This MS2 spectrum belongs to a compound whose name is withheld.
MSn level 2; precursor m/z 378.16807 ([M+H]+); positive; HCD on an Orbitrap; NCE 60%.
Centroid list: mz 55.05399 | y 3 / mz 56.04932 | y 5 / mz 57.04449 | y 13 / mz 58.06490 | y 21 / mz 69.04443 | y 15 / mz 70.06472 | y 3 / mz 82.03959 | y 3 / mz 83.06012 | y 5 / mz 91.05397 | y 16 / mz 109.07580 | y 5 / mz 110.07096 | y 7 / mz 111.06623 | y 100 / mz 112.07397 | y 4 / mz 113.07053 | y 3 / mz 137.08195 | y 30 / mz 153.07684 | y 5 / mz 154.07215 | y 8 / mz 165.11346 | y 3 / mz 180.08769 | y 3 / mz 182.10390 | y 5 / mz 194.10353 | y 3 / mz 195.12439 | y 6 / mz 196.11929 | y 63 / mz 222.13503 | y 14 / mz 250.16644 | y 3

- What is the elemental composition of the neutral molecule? C18H24ClN5O2
- Identify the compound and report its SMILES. c1(Cl)ccccc1OC1CCN(c2nnc(C(=O)NC(C)C)n2C)CC1
